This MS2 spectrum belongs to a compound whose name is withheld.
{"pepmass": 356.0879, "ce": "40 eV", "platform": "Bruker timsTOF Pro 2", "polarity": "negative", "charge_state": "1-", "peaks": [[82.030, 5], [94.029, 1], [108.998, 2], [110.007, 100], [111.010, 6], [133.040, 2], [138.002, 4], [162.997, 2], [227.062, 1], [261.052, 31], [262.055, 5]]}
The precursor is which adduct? [M-H]-. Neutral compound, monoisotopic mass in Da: 357.0947. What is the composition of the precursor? C18H15FN3O2S-. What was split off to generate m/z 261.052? C5H5NO. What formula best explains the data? C18H16FN3O2S. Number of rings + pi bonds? 12. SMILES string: Cc1cc(CSc2ncccc2C(=O)NCc2ccc(F)cc2)no1.
